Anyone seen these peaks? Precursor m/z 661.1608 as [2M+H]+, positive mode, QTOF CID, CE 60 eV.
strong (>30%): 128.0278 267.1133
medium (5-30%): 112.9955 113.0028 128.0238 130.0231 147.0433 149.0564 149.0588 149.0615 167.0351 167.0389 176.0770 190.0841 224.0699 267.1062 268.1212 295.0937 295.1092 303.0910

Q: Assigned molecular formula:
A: C17H15ClN2O3
Q: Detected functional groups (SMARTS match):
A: amide, benzene ring, pyridine, aryl chloride
Q: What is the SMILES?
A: O=C(NC1CC1c1ccc2c(c1)OCCO2)c1ccncc1Cl
